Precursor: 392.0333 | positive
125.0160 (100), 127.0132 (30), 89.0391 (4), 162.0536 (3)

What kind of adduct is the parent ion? [M+H]+
Neutral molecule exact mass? 391.0257
From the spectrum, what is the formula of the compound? C16H13ClF3NO3S
Structure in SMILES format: c1ccc(NC(=O)CS(=O)(=O)Cc2ccc(Cl)cc2)cc1C(F)(F)F
Instrument: Bruker timsTOF Pro 2
Energy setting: 40 eV
Collision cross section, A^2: 177.6
